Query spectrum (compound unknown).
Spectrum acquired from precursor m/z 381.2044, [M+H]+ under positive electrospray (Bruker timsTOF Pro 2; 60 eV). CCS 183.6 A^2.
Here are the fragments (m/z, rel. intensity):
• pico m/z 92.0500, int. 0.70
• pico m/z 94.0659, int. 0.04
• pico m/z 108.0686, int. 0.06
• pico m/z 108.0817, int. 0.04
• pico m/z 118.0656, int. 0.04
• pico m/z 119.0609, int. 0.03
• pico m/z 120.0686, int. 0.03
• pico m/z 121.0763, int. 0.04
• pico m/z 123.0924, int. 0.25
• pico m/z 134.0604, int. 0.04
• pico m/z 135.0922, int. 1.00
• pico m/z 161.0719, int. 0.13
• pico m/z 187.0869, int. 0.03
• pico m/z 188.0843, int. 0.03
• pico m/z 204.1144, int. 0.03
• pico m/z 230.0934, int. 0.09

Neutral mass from [M+H]+: 381.2044 - 1.0073 = 380.1971 Da.
Accurate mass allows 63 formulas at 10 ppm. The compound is C20H24N6O2 (+2.8 ppm, 12 rings plus double bonds).
Top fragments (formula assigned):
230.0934 C12H12N3O2+, loss of C8H13N3
161.0719 C9H9N2O+, loss of C11H16N4O
135.0922 C8H11N2+, loss of C12H14N4O2
123.0924 C7H11N2+, loss of C13H14N4O2
92.0500 C6H6N+, loss of C14H19N5O2
Cleaved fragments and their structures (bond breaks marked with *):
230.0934 *C(=O)N1CCN(c2nc3ccccc3o2)CC1
135.0922 *Cc1cccnc1N(C)C
123.0924 *c1cccnc1N(C)C
92.0500 *Cc1cccnc1*
So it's CN(C)c1ncccc1CNC(=O)N1CCN(c2nc3ccccc3o2)CC1, which fits C20H24N6O2.
